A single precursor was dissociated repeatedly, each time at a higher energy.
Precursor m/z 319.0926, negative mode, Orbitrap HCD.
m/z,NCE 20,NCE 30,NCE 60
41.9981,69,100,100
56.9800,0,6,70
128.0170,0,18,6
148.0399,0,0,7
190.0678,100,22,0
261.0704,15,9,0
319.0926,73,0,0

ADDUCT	[M-H]-
FRAGMENTS	261.0704 C13H13N2O2S-; 41.9981 CNO-
FORMULA	C13H18F2N2O3S
SMILES	COCc1ncc(C(=O)NCC2(O)CCC(F)(F)CC2)s1
